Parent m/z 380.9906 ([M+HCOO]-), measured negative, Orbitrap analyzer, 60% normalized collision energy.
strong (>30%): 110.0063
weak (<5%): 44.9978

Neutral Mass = 335.9932
Precursor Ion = C15H14BrN2O3S-
Fragments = 110.0063 C5H4NS-
Formula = C14H13BrN2OS
Rdbe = 9
Groups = amide; thioether; benzene ring; pyridine; aryl bromide
Smiles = O=C(CCSc1ccccn1)Nc1ccc(Br)cc1
